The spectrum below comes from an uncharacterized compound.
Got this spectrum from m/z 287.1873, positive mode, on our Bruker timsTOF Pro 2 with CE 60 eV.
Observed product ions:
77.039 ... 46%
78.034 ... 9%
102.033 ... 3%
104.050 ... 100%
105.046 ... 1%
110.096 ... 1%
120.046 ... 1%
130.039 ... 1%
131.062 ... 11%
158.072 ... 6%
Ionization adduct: [M+H]+
Monoisotopic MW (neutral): 286.1794
Give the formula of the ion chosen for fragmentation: C16H23N4O+
Which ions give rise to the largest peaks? 158.072 C9H8N3+, 104.050 C7H6N+, 102.033 C7H4N+, 77.039 C6H5+
Write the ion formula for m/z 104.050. C7H6N+
Product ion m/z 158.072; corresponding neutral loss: C7H15NO
Identify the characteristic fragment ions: 77.039 = phenyl
Formula: C16H22N4O
How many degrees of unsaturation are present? 8
Which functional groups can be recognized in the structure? alcohol; tertiary amine; benzene ring
Can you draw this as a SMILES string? OCC1CCCCN(Cc2ccc(-n3cncn3)cc2)C1
